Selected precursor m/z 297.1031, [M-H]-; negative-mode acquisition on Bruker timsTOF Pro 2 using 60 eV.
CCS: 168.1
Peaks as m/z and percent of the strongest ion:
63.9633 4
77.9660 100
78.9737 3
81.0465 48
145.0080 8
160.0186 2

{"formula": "C12H18N4O3S", "smiles": "Cn1cc(S(=O)(=O)NC2CCC(=O)NC23CCC3)cn1", "name": "1-methyl-N-{6-oxo-5-azaspiro[3.5]nonan-9-yl}-1H-pyrazole-4-sulfonamide"}
